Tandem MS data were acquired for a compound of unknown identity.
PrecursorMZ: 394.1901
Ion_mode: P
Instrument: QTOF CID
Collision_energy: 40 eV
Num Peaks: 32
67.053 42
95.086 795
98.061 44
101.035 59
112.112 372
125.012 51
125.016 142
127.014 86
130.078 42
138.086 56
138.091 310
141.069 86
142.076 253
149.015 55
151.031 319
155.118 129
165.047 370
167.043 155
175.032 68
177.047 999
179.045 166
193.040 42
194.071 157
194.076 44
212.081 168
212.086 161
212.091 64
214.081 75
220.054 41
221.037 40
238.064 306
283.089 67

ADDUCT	[M+H]+
FRAGMENTS	177.047 C11H10Cl+, 165.047 C10H10Cl+, 151.031 C9H8Cl+, 142.076 C11H10+, 138.091 C8H12NO+, 125.016 C7H6Cl+, 112.112 C7H14N+, 95.086 C7H11+
FORMULA	C20H28ClN3O3
RDBE	8
GROUPS	amide; alcohol; primary amine; benzene ring; pyrrolidine; aryl chloride
SMILES	NCCC1CCC(NC(=O)C(=O)N2CC(CO)C(c3ccc(Cl)cc3)C2)C1
